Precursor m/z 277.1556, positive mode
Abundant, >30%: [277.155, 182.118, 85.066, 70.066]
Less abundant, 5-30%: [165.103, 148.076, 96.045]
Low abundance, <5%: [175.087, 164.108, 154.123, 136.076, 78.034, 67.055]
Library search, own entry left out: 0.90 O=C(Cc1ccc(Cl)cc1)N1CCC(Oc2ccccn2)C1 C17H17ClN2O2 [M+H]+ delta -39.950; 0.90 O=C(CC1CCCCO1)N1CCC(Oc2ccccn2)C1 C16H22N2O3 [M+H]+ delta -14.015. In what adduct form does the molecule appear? [M+H]+. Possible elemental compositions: C14H25ClO3 (-3.3 ppm), C15H20N2O3 (+3.4 ppm), C8H17FN8O2 (+9.0 ppm); 15 CHNOPSFCl formulas within 10 ppm. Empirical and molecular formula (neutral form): C15H20N2O3. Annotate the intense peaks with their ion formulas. 182.118 C10H16NO2+; 165.103 C9H13N2O+; 154.123 C9H16NO+; 148.076 C9H10NO+; 96.045 C5H6NO+; 85.066 C5H9O+; 70.066 C4H8N+. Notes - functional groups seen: amide; pyridine; pyrrolidine. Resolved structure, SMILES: CC1CCC(C(=O)N2CCC(Oc3ccccn3)C2)O1. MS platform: Bruker timsTOF Pro 2. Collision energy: 20 eV. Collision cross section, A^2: 163.8.
